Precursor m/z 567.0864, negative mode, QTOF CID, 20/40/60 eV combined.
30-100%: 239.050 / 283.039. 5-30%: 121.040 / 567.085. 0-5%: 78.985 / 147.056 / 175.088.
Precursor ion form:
[2M-H]-
Which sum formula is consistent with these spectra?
C11H12N2O5S
Structural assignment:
O=C(O)c1cccc(C(=O)NC2CCS(=O)(=O)C2)n1
